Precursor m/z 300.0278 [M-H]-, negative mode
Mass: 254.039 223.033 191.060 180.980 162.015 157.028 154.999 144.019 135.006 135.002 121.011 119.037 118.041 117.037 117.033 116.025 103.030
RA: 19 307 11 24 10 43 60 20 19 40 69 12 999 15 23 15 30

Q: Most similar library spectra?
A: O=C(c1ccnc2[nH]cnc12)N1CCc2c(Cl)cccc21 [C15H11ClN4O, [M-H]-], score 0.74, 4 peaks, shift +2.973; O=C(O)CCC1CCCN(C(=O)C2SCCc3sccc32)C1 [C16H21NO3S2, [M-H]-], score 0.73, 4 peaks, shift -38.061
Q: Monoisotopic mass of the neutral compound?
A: 301.0344
Q: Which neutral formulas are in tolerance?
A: C8H8ClF4N5O (-0.9 ppm), C14H11N3OS2 (+2.4 ppm), C8H14Cl2FN5S (+6.6 ppm); 61 CHNOPSFCl formulas within 10 ppm
Q: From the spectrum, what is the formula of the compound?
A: C14H11N3OS2
Q: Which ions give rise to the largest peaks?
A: 223.033 C13H7N2S-; 157.028 C8H3N3O-; 154.999 C7H7S2-; 135.002 C6H3N2S-; 121.011 C7H5S-; 118.041 C6H4N3-; 103.030 C6H3N2-
Q: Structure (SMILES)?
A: N#Cc1cnccc1NC(=O)C1SCCc2sccc21
Q: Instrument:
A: Bruker timsTOF Pro 2
Q: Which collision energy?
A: 40 eV
Q: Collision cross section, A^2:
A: 164.9
